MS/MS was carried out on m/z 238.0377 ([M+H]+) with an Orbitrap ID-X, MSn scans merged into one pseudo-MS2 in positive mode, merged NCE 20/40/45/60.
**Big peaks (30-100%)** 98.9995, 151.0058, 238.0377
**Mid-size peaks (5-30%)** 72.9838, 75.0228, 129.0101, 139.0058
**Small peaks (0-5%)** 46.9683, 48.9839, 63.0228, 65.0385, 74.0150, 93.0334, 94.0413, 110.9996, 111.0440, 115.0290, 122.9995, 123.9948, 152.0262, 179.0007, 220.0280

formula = C10H8ClN3O2
precursor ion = C10H9ClN3O2+
rdbe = 8
smiles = Cc1nc(C(=O)O)nn1-c1ccccc1Cl
